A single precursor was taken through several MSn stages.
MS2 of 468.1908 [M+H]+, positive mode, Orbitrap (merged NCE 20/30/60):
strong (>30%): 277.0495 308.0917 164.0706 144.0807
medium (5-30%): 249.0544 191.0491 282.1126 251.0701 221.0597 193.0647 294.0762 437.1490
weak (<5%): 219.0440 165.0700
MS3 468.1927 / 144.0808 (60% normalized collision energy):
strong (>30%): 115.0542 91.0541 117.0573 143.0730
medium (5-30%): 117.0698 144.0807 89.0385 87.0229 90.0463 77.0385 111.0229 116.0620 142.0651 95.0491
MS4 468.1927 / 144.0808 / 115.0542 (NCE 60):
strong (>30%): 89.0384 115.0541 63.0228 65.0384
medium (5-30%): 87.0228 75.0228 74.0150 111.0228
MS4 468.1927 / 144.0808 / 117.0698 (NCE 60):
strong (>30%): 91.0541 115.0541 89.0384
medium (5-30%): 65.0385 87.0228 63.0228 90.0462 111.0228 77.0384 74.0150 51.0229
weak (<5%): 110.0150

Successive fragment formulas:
C28H26N3O4+, minus C18H16N2O4 gives C10H10N+, minus CH3N gives C9H7+
C28H26N3O4+, minus C18H16N2O4 gives C10H10N+, minus CHN gives C9H9+
Based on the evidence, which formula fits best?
C28H25N3O4
Structure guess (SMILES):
CN1C(=O)c2ccccc2C(C(=O)NCCc2c[nH]c3ccccc23)C1c1ccc2c(c1)OCO2
